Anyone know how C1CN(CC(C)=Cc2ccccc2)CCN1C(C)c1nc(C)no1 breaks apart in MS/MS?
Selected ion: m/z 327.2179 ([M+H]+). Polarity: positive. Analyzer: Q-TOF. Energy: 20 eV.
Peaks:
**S (> 30 %)** 131.0862
**M (5–30 %)** 243.1862 / 327.2185
**W (≤ 5 %)** 91.0548 / 111.0923 / 113.1079
